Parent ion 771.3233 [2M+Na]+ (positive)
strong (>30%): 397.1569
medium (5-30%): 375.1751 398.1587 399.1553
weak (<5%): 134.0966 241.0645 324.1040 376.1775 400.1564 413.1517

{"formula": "C20H26N2O3S", "rdbe": "9", "smiles": "Cc1cc(C)c(C)c(S(=O)(=O)NC(C(=O)N(C)C)c2ccccc2)c1C", "name": "N,N-dimethyl-2-phenyl-2-(2,3,5,6-tetramethylbenzenesulfonamido)acetamide", "instrument": "Bruker timsTOF Pro 2", "collision_energy": "stepped 20/40/60 eV", "ccs": "273.6"}
